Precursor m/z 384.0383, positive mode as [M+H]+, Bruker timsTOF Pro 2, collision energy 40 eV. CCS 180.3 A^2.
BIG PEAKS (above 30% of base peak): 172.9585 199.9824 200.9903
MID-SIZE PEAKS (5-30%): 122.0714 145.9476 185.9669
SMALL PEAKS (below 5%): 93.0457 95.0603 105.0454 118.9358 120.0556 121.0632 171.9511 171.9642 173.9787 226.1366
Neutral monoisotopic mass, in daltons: 383.0303. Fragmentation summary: 199.9824 C6H7BrN3+; 145.9476 C3H3BrN2+; 122.0714 C6H8N3+. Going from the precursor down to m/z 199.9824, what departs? C9H12O2S. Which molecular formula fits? C15H18BrN3O2S. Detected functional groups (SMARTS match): aniline nitrogen; sulfonamide; benzene ring; pyrazole; aryl bromide. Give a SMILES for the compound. n12ncc(Br)c1N(S(=O)(=O)c1ccc(C(C)C)cc1)CCC2.
